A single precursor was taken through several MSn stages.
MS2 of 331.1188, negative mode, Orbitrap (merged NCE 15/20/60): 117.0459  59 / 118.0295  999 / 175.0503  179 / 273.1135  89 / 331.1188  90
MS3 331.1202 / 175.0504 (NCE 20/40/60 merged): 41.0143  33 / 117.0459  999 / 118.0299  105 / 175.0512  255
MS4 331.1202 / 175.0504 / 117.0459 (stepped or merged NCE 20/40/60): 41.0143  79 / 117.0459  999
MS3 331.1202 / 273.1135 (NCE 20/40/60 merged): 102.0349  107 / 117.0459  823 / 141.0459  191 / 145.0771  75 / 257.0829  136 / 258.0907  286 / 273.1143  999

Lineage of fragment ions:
C19H15N4O2-, minus C10H8N2 gives C9H7N2O2-, minus C2H2O2 gives C7H5N2-
C19H15N4O2-, minus C2H2O2 gives C17H13N4-
Adduct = [M-H]-
Formula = C19H16N4O2
Smiles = Cn1cc(C=NNC(=O)COc2ccccc2C#N)c2ccccc21
